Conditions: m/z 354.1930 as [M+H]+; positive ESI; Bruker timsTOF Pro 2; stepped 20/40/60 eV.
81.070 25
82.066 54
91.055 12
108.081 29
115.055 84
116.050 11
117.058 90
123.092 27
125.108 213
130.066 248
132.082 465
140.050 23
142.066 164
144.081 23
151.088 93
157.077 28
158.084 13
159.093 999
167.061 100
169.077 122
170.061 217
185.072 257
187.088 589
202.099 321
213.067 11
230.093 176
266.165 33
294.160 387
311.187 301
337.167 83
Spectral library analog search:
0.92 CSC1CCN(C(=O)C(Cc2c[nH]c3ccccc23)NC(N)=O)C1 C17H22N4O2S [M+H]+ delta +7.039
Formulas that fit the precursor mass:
C19H23N5O2 (+1.6 ppm), C17H22F3N5 (+8.5 ppm), C24H23N3 (-9.8 ppm); 35 CHNOPSFCl formulas within 10 ppm
Which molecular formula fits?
C19H23N5O2
Can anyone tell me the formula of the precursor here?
C19H24N5O2+
Which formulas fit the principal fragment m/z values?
187.088 C11H11N2O+, 159.093 C10H11N2+, 132.082 C9H10N+
Groups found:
amide, nitrile, urea, benzene ring, indole, piperidine
Annotated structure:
NC(=O)NC(Cc1c[nH]c2ccccc12)C(=O)N1CCC(CC#N)CC1
